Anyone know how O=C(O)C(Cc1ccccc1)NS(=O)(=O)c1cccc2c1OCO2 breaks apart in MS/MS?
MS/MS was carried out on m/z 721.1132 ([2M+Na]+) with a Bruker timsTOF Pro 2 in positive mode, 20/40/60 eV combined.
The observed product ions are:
HIGH (above 30% of base peak) | 372.052 [C16H15NNaO6S+]
MID (5-30%) | 304.064 [C15H14NO4S+]
CCS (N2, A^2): 244.6
